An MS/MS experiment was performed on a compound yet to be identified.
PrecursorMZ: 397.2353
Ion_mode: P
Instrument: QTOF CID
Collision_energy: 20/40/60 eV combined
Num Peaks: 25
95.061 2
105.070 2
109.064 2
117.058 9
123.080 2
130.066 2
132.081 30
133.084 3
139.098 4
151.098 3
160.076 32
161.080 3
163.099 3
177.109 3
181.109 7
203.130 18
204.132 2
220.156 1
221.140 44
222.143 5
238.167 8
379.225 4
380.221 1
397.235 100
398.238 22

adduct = [M+H]+
formula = C21H28N6O2
smiles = CN(C)c1cc(N2CC(O)CC2CNC(=O)c2cncc3c2CCCC3)ncn1
